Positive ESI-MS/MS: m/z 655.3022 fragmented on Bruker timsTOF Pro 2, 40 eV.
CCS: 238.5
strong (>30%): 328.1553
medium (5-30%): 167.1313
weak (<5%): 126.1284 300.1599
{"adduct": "[2M+H]+", "formula": "C19H21NO4", "smiles": "c1cc2ccc(OCC(=O)N3CCCC(C4CC4)C3)cc2oc1=O"}
